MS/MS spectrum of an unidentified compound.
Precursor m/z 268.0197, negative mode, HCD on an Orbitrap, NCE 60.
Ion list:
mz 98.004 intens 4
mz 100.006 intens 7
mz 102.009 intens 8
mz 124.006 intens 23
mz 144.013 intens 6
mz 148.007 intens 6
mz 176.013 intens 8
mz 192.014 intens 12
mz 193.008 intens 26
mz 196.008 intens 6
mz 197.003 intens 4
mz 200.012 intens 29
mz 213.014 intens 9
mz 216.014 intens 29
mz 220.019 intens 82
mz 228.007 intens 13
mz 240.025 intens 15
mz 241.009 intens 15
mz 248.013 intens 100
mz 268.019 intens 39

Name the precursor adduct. [M]-. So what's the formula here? C13H2F2N4O. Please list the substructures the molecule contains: ketone, nitrile, benzene ring, aryl fluoride. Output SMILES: N#Cc1nc2c(nc1C#N)-c1cc(F)c(F)cc1C2=O. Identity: NQO1 substrate.
